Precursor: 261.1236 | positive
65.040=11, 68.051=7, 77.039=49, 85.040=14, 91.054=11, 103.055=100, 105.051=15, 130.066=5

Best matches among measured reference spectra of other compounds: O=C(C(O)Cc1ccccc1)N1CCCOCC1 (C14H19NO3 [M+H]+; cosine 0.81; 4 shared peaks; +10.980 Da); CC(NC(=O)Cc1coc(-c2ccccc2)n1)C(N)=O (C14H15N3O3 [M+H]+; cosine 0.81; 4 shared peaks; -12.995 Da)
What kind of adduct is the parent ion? [M+H-NH3]+
Formulas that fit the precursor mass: C14H19N3O3 (+0.8 ppm), C12H21F2N3S (+1.6 ppm), C12H24NO4P (-5.1 ppm), C12H16FN7 (-8.1 ppm), C12H18F3N3O (+9.7 ppm); 12 CHNOPSFCl formulas within 10 ppm
Identify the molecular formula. C14H19N3O3
Formula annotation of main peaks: 103.055 C8H7+; 85.040 C3H5N2O+; 77.039 C6H5+
Any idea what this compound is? 3-[(2S)-2-hydroxy-3-phenylpropanamido]pyrrolidine-1-carboxamide
SMILES: NC(=O)N1CCC(NC(=O)C(O)Cc2ccccc2)C1
MS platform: Bruker timsTOF Pro 2
CE: 60 eV
CCS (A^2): 163.3
